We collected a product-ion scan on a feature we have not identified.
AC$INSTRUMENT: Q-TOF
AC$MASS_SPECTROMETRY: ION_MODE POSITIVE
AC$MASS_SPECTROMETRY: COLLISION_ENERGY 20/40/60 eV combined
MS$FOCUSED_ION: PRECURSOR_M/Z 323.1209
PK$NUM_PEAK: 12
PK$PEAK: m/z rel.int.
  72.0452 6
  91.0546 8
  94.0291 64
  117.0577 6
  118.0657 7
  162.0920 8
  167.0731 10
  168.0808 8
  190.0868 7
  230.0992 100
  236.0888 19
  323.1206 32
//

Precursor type [M+H]+; M(neutral) = 323.1209 - 1.0073 = 322.1136 Da.
Q: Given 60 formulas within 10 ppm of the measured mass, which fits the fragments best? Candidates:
C16H16F2N2O3 +2.2 ppm, 100%
C9H19N6O5P -5.7 ppm, 100%
C19H15FN2O2 +5.8 ppm, 100%
Fragment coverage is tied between C16H16F2N2O3 and C9H19N6O5P; the assignment is C16H16F2N2O3 (+2.2 ppm, RDBE 9).
What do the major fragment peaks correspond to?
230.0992 C11H14F2NO2+, loss of C5H3NO
190.0868 C11H12NO2+, loss of C5H5F2NO
94.0291 C5H4NO+, loss of C11H13F2NO2
91.0546 C7H7+, loss of C9H10F2N2O3; benzyl/tropylium
72.0452 C3H6NO+, loss of C13H11F2NO2
Which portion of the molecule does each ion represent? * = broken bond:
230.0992 *N1CCOC(c2cccc(OC(F)F)c2)C1
190.0868 *C(=O)N1CCOC(c2cccc(*)c2)C1
94.0291 *C(=O)c1ccc[nH]1
Structure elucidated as O=C(c1ccc[nH]1)N1CCOC(c2cccc(OC(F)F)c2)C1; its formula is C16H16F2N2O3.
